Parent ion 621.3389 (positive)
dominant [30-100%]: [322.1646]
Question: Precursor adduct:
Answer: [2M+Na]+
Question: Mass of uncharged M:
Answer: 299.1746
Question: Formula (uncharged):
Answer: C16H21N5O
Question: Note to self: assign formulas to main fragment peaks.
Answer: 322.1646 C16H21N5NaO+
Question: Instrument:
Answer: Bruker timsTOF Pro 2
Question: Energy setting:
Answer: 20 eV
Question: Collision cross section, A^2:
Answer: 262.9
